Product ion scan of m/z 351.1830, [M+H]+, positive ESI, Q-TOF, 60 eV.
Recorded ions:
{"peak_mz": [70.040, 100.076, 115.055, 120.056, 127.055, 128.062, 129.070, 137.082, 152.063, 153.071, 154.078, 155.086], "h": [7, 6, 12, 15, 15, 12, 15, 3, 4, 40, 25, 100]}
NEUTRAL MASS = 350.1743
PRECURSOR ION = C20H23N4O2+
FORMULA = C20H22N4O2
RDBE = 12
GROUPS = amide; methoxy; benzene ring; pyrrolidine
SMILES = COC1CC(c2ncn[nH]2)N(C(=O)C(C)c2ccc3ccccc3c2)C1
